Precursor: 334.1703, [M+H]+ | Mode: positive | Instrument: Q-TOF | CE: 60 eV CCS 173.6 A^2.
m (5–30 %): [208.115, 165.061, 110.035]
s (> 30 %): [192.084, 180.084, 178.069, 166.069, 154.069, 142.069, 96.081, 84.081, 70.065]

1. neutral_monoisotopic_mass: 333.1623
2. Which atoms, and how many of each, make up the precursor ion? C16H24N5OS+
3. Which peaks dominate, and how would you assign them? 192.084 C11H14NS+, 180.084 C10H14NS+, 166.069 C9H12NS+, 142.069 C7H12NS+, 84.081 C5H10N+
4. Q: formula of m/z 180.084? C10H14NS+
5. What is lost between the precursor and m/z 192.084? C5H10N4O
6. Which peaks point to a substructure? 84.081 = tetrahydropyridinium (piperidine type)
7. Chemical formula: C16H23N5OS
8. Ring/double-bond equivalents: 8
9. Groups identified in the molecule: amide, piperidine, thiazole
10. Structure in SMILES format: CC(C)(C)c1csc(C2CCCCN2C(=O)Cn2cncn2)n1
